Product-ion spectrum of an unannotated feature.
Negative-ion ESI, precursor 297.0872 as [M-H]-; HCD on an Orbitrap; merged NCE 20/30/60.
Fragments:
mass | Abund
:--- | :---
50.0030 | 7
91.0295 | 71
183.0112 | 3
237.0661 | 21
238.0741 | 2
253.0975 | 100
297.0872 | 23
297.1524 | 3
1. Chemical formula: C16H14N2O4
2. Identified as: amlexanox
3. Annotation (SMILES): CC(C)c1ccc2oc3nc(N)c(C(=O)O)cc3c(=O)c2c1
